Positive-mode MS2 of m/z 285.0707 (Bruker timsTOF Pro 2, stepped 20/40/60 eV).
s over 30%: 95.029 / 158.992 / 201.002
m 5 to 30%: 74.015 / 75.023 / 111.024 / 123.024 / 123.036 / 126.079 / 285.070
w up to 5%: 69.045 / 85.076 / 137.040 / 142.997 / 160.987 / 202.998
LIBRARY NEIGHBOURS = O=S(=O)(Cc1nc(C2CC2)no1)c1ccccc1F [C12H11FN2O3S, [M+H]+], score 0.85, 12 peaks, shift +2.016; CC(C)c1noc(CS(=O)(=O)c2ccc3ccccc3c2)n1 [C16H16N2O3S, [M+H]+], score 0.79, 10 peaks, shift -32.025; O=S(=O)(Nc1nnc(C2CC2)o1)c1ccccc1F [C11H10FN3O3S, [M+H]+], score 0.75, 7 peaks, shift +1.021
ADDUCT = [M+H]+
FORMULA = C12H13FN2O3S
PRECURSOR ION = C12H14FN2O3S+
FRAGMENTS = 158.992 C6H4FO2S+; 95.029 C6H4F+; 75.023 C6H3+
RDBE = 7
SMILES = CC(C)c1noc(CS(=O)(=O)c2ccccc2F)n1
NAME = 5-[(2-fluorobenzenesulfonyl)methyl]-3-(propan-2-yl)-1,2,4-oxadiazole
